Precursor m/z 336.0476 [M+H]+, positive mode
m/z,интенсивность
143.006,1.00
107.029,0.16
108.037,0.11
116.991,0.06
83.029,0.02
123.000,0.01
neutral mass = 335.0394
formula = C13H15ClFNO4S
fragments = 143.006 C7H5ClF+, 108.037 C7H5F+, 107.029 C7H4F+
groups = ester, sulfone, tertiary amine, benzene ring, aryl fluoride, aryl chloride
smiles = O=C(CN1CCS(=O)(=O)CC1)OCc1c(F)cccc1Cl
instrument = Bruker timsTOF Pro 2
collision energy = 60 eV
ccs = 178.8
